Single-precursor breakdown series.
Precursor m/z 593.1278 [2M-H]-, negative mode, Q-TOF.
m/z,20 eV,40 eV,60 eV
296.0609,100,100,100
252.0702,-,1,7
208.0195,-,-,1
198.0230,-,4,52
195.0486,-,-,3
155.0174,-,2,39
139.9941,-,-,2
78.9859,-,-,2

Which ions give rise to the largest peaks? 296.0609 C13H14NO5S-, 198.0230 C8H8NO3S-, 155.0174 C7H7O2S-
Formula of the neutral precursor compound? C13H15NO5S
Annotated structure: CS(=O)(=O)c1ccc(C(=O)NCC2(C(=O)O)CC2)cc1
